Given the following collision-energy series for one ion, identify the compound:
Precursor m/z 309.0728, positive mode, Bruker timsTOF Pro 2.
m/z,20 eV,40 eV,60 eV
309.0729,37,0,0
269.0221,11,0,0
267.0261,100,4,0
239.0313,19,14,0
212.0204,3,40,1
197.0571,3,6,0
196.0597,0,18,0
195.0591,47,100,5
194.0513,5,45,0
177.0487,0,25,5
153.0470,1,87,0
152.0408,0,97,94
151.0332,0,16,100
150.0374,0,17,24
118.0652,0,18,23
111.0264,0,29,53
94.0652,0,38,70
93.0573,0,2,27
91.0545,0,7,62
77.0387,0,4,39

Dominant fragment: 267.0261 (C11H11N2O2S2+) at low energy, 151.0332 (C7H7N2S+) at high energy.
adduct	[M+H]+
fragments	267.0261 C11H11N2O2S2+, 239.0313 C10H11N2OS2+, 195.0591 C9H11N2OS+, 194.0513 C9H10N2OS+, 177.0487 C9H9N2S+, 153.0470 C7H9N2S+, 152.0408 C7H8N2S+, 151.0332 C7H7N2S+
formula	C14H16N2O2S2
smiles	C=CCSCC(=O)Nc1nc(-c2cc(C)oc2C)cs1
